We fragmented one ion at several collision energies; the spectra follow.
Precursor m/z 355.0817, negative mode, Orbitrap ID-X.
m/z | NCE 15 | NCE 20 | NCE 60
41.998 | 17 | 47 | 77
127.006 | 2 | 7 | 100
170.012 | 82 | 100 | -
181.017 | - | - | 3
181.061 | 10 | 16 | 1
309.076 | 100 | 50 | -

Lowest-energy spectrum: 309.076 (C13H14ClN4O3-) on top. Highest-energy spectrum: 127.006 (C5H4ClN2-) on top.
- Adduct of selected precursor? [M+HCOO]-
- Which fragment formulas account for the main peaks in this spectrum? 309.076 C13H14ClN4O3-, 181.061 C8H9N2O3-, 170.012 C6H5ClN3O-, 127.006 C5H4ClN2-, 41.998 CNO-
- Which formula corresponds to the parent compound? C13H15ClN4O3
- Structure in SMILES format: CC(C)N1C(=O)CC(NC(=O)Nc2cncc(Cl)c2)C1=O
